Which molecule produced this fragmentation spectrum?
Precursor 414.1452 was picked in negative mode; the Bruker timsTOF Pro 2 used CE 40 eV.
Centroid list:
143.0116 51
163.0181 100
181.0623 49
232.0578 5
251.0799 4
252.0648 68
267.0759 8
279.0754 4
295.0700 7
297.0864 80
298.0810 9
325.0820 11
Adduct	[M-H]-
Neutral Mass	415.1519
Fragments	298.0810 C13H11F3N3O2-, 295.0700 C14H10F3N2O2-, 163.0181 C7H3F4-, 143.0116 C7H2F3-
Formula	C19H21F4N3O3
Rdbe	9
Smiles	O1CCC(C(NC(=O)c2cc(C(F)(F)F)ccc2F)c2nc(C(C)C)no2)CC1
